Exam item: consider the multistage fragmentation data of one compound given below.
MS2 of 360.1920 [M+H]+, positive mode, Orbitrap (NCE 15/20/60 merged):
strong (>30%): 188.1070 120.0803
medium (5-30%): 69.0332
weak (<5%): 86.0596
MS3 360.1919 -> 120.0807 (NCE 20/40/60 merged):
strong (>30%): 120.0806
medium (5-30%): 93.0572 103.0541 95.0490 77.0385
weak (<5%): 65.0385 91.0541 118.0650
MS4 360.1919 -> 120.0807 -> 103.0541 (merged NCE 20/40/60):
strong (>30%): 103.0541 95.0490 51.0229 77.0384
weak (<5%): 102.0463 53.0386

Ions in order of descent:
C19H26N3O4+ -(C11H16N2O4)-> C8H10N+ -(H3N)-> C8H7+
{"formula": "C19H25N3O4", "smiles": "CC(=O)N1CC(O)CC1C(=O)NC(C)c1ccc(NC(=O)C2CC2)cc1"}
